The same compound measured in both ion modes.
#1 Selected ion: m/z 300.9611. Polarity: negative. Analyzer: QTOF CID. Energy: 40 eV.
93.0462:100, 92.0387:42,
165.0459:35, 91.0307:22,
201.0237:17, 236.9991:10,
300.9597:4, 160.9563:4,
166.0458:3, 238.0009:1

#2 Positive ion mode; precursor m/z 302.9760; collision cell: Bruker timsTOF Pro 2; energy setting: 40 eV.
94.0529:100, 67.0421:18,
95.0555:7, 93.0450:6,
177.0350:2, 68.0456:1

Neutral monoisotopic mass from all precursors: 301.9684 from 300.9611 as [M-H]-, 301.9687 from 302.9760 as [M+H]+.
Question: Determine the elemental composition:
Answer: C11H8Cl2N2O2S
Question: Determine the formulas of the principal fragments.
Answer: from the [M+H]+ precursor, 94.0529 C5H6N2+, 93.0450 C5H5N2+
Question: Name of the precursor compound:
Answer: 2,5-dichloro-N-(pyridin-3-yl)benzene-1-sulfonamide
Question: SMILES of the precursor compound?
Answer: c1(Cl)ccc(Cl)cc1S(=O)(=O)Nc1cccnc1
